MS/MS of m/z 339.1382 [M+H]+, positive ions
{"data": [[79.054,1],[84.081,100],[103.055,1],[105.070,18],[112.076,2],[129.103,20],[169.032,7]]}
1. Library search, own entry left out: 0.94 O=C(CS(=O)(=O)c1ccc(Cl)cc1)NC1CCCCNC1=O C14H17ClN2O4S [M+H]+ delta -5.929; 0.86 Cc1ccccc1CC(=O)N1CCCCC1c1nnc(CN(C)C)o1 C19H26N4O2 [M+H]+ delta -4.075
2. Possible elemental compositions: C11H17F3N6O3 (-1.5 ppm), C16H22N2O4S (+2.6 ppm), C14H19FN6OS (-4.7 ppm), C13H20F2N2O6 (+5.9 ppm); 68 CHNOPSFCl formulas within 10 ppm
3. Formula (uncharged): C16H22N2O4S
4. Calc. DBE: 7
5. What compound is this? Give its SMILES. c1(C)ccc(S(=O)(=O)CC(=O)NC2CCCCNC2=O)cc1C
6. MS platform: Bruker timsTOF Pro 2
7. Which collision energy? 40 eV
8. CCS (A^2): 181.2
